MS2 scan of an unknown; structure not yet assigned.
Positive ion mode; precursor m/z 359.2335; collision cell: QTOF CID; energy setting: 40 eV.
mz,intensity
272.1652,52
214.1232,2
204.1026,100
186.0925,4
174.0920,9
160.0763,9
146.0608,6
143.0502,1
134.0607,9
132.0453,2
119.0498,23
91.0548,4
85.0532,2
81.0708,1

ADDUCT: [M+H]+
NEUTRAL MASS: 358.2256
FORMULA: C21H30N2O3
RDBE: 8
GROUPS: amide; tertiary amine; benzene ring; morpholine
SMILES: CC1COC2(CCCC2)CN1C(=O)c1ccccc1CN1CCOCC1
